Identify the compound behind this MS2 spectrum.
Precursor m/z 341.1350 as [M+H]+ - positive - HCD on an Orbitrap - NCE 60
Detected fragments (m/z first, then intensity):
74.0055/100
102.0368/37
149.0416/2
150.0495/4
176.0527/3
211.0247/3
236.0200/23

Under [M+H]+, neutral M equals 341.1350 - 1.0073 = 340.1277 Da.
Candidates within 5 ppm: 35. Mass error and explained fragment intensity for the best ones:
C16H24N2O2S2 -0.6 ppm, 100%
C11H25ClN6S2 +1.9 ppm, 94%
C9H21FN8OS2 +4.0 ppm, 99%
C11H19F3N6OS -4.7 ppm, 96%
Coverage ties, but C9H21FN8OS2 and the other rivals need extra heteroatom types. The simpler C16H24N2O2S2 is right (-0.6 ppm; RDBE 6).
Annotated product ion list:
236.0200 C11H10NOS2+, loss of C5H15NO
176.0527 C10H10NS+, loss of C6H15NO2S
150.0495 C9H10S+, loss of C7H15N2O2S
102.0368 C4H8NS+, loss of C12H17NO2S
74.0055 C2H4NS+, loss of C14H21NO2S
Fragments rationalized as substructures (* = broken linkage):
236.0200 *C(=O)c1c(NC(*)=S)sc2c1C(C)CCC2
150.0495 *c1sc2c(c1*)C(C)CCC2
102.0368 *C(=S)N(C)CC
74.0055 *C(=S)N(*)C
Correct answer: CCOC(=O)c1c(NC(=S)N(C)CC)sc2c1C(C)CCC2 with formula C16H24N2O2S2
Be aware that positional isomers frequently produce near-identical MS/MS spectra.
